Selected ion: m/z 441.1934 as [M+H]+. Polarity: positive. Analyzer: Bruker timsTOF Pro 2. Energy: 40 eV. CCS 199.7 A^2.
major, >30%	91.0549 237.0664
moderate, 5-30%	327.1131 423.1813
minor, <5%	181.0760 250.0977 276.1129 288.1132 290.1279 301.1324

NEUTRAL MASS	440.1848
PRECURSOR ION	C26H25N4O3+
FRAGMENTS	423.1813 C26H23N4O2+; 237.0664 C14H9N2O2+; 91.0549 C7H7+
NEUTRAL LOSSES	H2O (water) to 423.1813
DIAGNOSTIC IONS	91.0549 = benzyl/tropylium
FORMULA	C26H24N4O3
RDBE	17
GROUPS	amide, lactam, benzene ring, furan, pyrazole
SMILES	c1(C(=O)NCC2CC(=O)N(Cc3ccccc3)C2)cc(-c2ccco2)nn1-c1ccccc1
NAME	N-[(1-benzyl-5-oxopyrrolidin-3-yl)methyl]-3-(furan-2-yl)-1-phenyl-1H-pyrazole-5-carboxamide
